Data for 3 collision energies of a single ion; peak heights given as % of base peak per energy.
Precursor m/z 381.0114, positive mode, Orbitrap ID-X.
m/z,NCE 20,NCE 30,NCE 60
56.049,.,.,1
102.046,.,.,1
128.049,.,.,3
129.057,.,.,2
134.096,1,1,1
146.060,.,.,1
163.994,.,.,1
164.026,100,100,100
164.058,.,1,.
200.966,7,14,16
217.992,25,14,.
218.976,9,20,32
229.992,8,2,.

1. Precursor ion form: [M+H]+
2. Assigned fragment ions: 217.992 C6H9BrN3O+, 200.966 C6H6BrN2O+, 164.026 C9H7ClN+
3. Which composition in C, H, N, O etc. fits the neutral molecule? C15H14BrClN4O
4. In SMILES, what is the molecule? Cc1c(Br)c(C(=O)NCc2cc3cc(Cl)ccc3[nH]2)nn1C
5. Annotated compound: 4-bromo-N-[(5-chloro-1H-indol-2-yl)methyl]-1,5-dimethyl-1H-pyrazole-3-carboxamide
